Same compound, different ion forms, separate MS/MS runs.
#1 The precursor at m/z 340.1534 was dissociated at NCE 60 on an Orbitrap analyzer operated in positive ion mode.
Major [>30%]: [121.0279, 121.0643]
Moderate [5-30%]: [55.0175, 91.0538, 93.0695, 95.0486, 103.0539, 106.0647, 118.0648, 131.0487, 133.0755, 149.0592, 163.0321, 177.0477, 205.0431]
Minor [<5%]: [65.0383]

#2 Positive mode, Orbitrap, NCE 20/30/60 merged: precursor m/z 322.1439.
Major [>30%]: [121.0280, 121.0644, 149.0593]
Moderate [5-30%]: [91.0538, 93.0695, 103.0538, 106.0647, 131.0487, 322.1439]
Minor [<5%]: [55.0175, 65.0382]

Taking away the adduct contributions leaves 339.1461 from 340.1534 as [M+H]+, 339.1472 from 322.1439 as [M+H-H2O]+.
Question: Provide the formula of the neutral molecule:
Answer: C20H21NO4
Question: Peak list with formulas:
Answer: from the [M+H]+ precursor, 149.0592 C9H9O2+; 131.0487 C9H7O+; 121.0643 C8H9O+; 121.0279 C7H5O2+; 93.0695 C7H9+
Question: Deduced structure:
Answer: CCOc1ccccc1C(=O)NCC(C)(O)c1cc2ccccc2o1
